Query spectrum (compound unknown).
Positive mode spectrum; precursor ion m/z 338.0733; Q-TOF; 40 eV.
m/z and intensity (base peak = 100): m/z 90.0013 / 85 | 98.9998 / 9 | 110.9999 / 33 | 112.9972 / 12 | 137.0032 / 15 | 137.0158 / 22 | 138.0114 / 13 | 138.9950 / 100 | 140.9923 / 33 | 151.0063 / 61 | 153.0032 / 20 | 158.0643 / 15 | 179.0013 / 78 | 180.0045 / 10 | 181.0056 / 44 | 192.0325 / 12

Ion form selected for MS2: [M+H]+. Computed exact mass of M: 337.0652. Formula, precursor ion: C15H17ClN3O2S+. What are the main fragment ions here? 179.0013 C8H4ClN2O+; 158.0643 C7H12NOS+; 151.0063 C7H4ClN2+; 110.9999 C6H4Cl+; 90.0013 C2H4NOS+. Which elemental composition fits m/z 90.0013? C2H4NOS+. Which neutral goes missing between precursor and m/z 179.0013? C7H13NOS. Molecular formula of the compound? C15H16ClN3O2S. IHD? 9. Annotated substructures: amide; thioether; benzene ring; aryl chloride. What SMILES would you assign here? O=C(CSc1nnc(-c2ccccc2Cl)o1)NC1CCCC1.
